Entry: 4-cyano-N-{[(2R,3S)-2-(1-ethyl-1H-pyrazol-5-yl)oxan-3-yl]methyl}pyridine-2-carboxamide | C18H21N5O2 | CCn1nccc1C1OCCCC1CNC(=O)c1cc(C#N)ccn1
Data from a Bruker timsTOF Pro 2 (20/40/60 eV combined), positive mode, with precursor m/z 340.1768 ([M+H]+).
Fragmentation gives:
81.045, 65 [C4H5N2+]; 97.067, 104 [C6H9O+]; 103.030, 435 [C6H3N2+]; 109.077, 110 [C6H9N2+]; 121.077, 66 [C7H9N2+]; 131.025, 184 [C7H3N2O+]; 135.092, 75 [C8H11N2+]; 149.108, 69 [C9H13N2+]; 160.051, 167 [C8H6N3O+]; 181.135, 975 [C10H17N2O+]; 193.135, 1000 [C11H17N2O+]; 340.177, 625 [C18H22N5O2+]
CCS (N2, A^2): 185.2
